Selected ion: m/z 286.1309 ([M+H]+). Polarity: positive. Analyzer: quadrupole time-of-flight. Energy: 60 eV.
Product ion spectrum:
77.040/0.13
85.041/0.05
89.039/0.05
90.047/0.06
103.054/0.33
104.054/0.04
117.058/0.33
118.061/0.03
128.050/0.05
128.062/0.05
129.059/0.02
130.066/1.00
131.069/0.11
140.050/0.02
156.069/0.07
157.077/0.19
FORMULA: C14H15N5O2
PRECURSOR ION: C14H16N5O2+
FRAGMENTS: 157.077 C10H9N2+; 156.069 C10H8N2+; 130.066 C9H8N+; 117.058 C8H7N+; 77.040 C6H5+
GROUPS: amide, urea, benzene ring, pyrazole
SMILES: c1(-n2cccn2)ccccc1CNC(=O)C1CNC(=O)N1
